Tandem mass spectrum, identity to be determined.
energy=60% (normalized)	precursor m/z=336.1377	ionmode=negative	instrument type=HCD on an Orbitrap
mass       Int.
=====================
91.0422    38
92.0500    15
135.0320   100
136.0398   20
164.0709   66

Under [M-H]-, neutral M equals 336.1377 + 1.0073 = 337.1450 Da.
24 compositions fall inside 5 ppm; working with C16H23N3O3S (-3.1 ppm; RDBE 7).
Annotated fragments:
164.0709 C9H10NO2-, loss of C7H12N2OS
136.0398 C7H6NO2-, loss of C9H16N2OS
135.0320 C7H5NO2-, loss of C9H17N2OS
92.0500 C6H6N-, loss of C10H16N2O3S
91.0422 C6H5N-, loss of C10H17N2O3S
Which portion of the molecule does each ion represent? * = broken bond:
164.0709 *Nc1ccc(C(=O)OCC)cc1
136.0398 *Nc1ccc(C(=O)O*)cc1
135.0320 *Nc1ccc(C(=O)O*)cc1
92.0500 *Nc1ccc(*)cc1
With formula C16H23N3O3S, the structure that explains the spectrum is c1cc(C(=O)OCC)ccc1NC(=S)NCCN1CCOCC1.
